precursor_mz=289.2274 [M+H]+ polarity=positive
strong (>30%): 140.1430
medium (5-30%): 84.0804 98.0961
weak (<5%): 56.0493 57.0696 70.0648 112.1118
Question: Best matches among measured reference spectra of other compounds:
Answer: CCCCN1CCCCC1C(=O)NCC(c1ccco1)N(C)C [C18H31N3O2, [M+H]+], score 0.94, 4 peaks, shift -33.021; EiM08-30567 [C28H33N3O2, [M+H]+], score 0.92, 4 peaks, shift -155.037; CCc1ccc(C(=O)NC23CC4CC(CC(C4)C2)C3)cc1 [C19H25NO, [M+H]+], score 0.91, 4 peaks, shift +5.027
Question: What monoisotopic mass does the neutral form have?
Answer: 288.2202
Question: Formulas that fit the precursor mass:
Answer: C18H28N2O (-0.1 ppm), C15H29FN2O2 (-4.1 ppm)
Question: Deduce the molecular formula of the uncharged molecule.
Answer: C18H28N2O
Question: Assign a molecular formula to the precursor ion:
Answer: C18H29N2O+
Question: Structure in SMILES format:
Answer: CCCCN1CCCCC1C(=O)Nc1c(C)cccc1C
Question: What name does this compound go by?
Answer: Levobupivacaine
Question: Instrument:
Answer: Orbitrap ID-X
Question: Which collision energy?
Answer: 60% (normalized)
